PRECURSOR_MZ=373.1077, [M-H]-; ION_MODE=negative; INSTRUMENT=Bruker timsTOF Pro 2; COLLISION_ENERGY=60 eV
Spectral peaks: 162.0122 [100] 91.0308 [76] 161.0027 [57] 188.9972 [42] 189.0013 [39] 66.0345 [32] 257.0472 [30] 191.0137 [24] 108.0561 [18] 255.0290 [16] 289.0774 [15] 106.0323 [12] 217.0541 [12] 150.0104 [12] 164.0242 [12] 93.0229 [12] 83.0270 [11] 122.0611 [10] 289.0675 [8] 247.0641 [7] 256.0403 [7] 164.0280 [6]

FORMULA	C18H19ClN4O3
RDBE	11
GROUPS	amide, methoxy, benzene ring, indole, pyrrolidine, aryl chloride
SMILES	COC1CC(c2nnc(C)o2)N(C(=O)Cc2c[nH]c3ccc(Cl)cc23)C1
